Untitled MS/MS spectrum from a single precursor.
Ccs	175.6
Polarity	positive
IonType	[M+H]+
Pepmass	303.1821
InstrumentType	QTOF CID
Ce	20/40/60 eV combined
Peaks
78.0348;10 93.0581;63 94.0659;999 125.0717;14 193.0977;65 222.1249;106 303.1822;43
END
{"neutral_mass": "302.1743", "precursor_ion": "C16H23N4O2+", "formula": "C16H22N4O2", "rdbe": "8", "smiles": "CCn1ccnc1C1OCCC1C(=O)NCc1cccn1C"}
